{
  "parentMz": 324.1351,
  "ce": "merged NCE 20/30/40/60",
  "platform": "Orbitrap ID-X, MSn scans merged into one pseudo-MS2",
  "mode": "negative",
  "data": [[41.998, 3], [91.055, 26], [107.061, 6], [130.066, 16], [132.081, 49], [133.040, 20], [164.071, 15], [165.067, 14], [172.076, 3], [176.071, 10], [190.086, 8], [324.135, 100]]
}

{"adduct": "[M-H]-", "formula": "C18H19N3O3", "rdbe": "11", "smiles": "O=C(NCc1ccccn1)C1COCC(=O)N1Cc1ccccc1"}
